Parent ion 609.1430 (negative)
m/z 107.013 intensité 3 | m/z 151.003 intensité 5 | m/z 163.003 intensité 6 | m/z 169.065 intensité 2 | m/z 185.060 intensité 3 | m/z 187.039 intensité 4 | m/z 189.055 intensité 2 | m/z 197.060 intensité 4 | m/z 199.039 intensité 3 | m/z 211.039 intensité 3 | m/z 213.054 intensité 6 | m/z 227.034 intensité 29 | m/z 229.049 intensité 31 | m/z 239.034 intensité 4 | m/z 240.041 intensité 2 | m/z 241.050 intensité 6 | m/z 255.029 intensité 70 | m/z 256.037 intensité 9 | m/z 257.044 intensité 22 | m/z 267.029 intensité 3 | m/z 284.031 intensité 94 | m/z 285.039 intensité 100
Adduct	[M-H]-
Formula	C27H30O16
Fragments	285.039 C15H9O6-; 284.031 C15H8O6-; 255.029 C14H7O5-
Diagnostic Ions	151.003 = flavonoid A-ring RDA ion (1,3A-)
Class	Phenylpropanoids and polyketides > Flavonoids
Smiles	O=c1c(OC2OC(COC3OC(CO)C(O)C(O)C3O)C(O)C(O)C2O)c(-c2ccc(O)cc2)oc2cc(O)cc(O)c12
Name	Kaempferol 3-O-gentiobioside
Reported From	Senna alata, Tribulus terrestris and 6 more
Instrument	Orbitrap ID-X
Collision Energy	NCE 60
